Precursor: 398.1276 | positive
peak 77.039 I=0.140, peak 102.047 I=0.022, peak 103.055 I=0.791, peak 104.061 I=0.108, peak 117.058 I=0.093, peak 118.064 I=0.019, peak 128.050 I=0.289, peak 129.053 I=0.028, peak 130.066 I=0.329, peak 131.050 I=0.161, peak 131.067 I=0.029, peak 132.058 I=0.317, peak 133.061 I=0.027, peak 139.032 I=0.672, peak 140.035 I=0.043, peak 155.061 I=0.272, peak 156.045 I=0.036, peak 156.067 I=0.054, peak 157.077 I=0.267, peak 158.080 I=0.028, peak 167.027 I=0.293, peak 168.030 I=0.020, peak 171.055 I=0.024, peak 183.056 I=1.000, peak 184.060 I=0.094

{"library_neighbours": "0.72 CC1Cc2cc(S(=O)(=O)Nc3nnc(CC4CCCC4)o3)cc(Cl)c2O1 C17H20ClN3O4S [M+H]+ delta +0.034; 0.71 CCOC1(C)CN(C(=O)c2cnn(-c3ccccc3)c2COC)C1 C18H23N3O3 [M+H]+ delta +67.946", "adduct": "[M+H]+", "candidate_formulas": "C11H23N7O5S2 (+0.3 ppm), C21H20ClN3O3 (+2.5 ppm), C13H25Cl2N7OS (-3.8 ppm), C11H26ClFN3O7P (+5.6 ppm); 152 CHNOPSFCl formulas within 10 ppm", "formula": "C21H20ClN3O3", "precursor_ion": "C21H21ClN3O3+", "smiles": "COCc1c(C(=O)NC2CCOc3c(Cl)cccc32)cnn1-c1ccccc1", "instrument": "Bruker timsTOF Pro 2", "collision_energy": "60 eV", "ccs": "200.4"}
